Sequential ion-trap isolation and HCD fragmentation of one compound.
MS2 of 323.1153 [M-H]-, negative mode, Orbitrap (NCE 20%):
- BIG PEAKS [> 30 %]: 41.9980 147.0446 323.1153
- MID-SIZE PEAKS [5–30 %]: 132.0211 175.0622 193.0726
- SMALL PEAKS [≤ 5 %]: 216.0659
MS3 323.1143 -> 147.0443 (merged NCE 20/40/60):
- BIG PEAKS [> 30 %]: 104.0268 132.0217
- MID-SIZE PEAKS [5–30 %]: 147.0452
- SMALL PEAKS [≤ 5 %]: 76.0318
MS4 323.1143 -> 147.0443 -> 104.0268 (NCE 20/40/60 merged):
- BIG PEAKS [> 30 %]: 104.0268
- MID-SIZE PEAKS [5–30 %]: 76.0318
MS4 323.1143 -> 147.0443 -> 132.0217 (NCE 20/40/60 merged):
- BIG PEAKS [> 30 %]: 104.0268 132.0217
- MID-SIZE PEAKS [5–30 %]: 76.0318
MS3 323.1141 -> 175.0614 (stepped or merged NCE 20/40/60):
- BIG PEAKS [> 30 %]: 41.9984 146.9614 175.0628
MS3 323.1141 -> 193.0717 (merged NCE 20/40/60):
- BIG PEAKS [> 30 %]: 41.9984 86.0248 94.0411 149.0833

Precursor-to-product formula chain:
C17H15N4O3- -(C8H8N4O)-> C9H7O2- -(C2H3O)-> C7H4O-
C17H15N4O3- -(C8H8N4O)-> C9H7O2- -(CH3)-> C8H4O2-
C17H15N4O3- -(C9H8O2)-> C8H7N4O-
FORMULA: C17H16N4O3
SMILES: COc1cccc2cc(C(=O)NC3CN(c4cnccn4)C3)oc12
